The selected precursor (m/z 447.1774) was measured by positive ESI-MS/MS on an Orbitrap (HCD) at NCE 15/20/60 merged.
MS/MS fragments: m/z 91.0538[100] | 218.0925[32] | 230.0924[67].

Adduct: [M+H]+
Neutral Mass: 446.1703
Candidate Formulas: C23H22N6O4 (-0.3 ppm), C18H25F3N6O2S (-2.4 ppm), C18H22F4N6O3 (+2.6 ppm), C15H26F4N6O3S (-4.9 ppm); 113 CHNOPSFCl formulas within 5 ppm
Formula: C23H22N6O4
Smiles: Nc1c(Cc2c(N)n(Cc3ccccc3)c(=O)[nH]c2=O)c(=O)[nH]c(=O)n1Cc1ccccc1
